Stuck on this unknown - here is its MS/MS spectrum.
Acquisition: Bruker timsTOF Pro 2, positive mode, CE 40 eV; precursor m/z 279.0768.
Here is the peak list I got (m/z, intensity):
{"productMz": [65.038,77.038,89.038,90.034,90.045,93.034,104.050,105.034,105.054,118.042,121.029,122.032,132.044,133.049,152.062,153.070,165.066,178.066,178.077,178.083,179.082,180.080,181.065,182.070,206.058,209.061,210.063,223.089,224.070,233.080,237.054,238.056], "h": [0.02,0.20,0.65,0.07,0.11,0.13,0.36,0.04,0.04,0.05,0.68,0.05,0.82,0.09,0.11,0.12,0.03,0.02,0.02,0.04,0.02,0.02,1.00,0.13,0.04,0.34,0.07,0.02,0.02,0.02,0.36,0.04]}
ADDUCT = [M+H-CH3OH]+
FORMULA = C17H14N2O4
SMILES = COC(=O)c1ccccc1COc1ccccc1-c1nnco1
